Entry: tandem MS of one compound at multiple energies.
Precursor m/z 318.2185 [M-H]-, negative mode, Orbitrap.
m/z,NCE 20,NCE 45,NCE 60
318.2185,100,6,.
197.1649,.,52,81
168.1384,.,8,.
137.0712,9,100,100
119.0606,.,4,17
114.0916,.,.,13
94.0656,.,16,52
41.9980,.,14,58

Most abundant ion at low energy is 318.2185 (C18H28N3O2-); at high energy it is 137.0712 (C7H9N2O-).
Question: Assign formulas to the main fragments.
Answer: 197.1649 C11H21N2O-; 137.0712 C7H9N2O-; 119.0606 C7H7N2-; 114.0916 C6H12NO-; 94.0656 C6H8N-; 41.9980 CNO-
Question: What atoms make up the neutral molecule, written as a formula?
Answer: C18H29N3O2
Question: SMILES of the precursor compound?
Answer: CCCCNC(=O)CC1CCN(C(=O)c2[nH]c(C)cc2C)CC1
